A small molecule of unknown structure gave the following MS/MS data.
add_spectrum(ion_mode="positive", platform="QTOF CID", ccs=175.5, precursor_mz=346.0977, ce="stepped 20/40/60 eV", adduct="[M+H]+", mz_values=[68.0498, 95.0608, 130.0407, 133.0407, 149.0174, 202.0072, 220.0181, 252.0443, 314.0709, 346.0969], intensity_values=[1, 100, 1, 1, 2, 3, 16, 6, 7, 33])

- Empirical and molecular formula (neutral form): C15H15N5O3S
- Putative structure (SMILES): n1c(SCCc2cn[nH]c2)[nH]c(=O)c2c(C(=O)OC)cc(C)nc12
